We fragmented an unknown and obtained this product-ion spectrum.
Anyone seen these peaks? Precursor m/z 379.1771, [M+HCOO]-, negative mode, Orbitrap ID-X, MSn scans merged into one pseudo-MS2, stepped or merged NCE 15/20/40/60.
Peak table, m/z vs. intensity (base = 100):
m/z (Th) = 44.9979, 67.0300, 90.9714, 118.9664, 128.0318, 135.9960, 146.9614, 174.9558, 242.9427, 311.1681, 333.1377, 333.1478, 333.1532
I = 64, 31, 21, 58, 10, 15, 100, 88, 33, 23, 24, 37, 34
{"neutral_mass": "334.1794", "precursor_ion": "C21H23N4O3-", "formula": "C20H22N4O", "rdbe": "12", "groups": "amide; benzene ring; pyridine", "smiles": "C1Cc2ccccc2CC1N(CCC)C(=O)c1ccc2nncn2c1", "name": "N-propyl-N-(1,2,3,4-tetrahydronaphthalen-2-yl)-[1,2,4]triazolo[4,3-a]pyridine-6-carboxamide"}
